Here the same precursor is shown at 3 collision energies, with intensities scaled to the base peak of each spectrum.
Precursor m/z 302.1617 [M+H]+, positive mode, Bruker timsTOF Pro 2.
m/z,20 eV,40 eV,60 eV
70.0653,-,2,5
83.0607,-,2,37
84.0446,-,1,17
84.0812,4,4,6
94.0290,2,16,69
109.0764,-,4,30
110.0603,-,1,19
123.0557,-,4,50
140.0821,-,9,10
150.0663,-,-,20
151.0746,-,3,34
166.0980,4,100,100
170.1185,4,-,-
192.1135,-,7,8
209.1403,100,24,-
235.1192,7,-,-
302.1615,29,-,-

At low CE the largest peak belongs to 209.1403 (C10H17N4O+); by high CE, 166.0980 (C8H12N3O+) is largest.
1. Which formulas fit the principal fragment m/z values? 209.1403 C10H17N4O+, 166.0980 C8H12N3O+, 150.0663 C7H8N3O+, 123.0557 C6H7N2O+, 109.0764 C6H9N2+, 94.0290 C5H4NO+, 84.0446 C4H6NO+, 83.0607 C4H7N2+
2. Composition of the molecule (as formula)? C15H19N5O2
3. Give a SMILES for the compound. Cc1cc(OC)nc(N2CCN(C(=O)c3ccc[nH]3)CC2)n1
